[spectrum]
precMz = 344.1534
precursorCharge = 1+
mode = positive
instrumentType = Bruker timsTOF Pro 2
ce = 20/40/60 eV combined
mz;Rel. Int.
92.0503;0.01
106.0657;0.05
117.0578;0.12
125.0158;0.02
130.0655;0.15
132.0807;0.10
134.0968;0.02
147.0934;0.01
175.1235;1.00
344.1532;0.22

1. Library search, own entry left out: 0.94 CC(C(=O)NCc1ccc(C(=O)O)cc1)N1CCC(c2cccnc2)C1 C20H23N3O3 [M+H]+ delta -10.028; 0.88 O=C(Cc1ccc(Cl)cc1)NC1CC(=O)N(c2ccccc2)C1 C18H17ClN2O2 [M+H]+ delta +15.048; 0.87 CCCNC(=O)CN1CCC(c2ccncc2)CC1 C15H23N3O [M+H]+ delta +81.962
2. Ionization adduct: [M+H]+
3. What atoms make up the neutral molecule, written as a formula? C19H22ClN3O
4. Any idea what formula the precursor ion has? C19H23ClN3O+
5. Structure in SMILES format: CC(C(=O)NCc1ccc(Cl)cc1)N1CCC(c2cccnc2)C1
6. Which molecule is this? N-[(4-chlorophenyl)methyl]-2-[3-(pyridin-3-yl)pyrrolidin-1-yl]propanamide
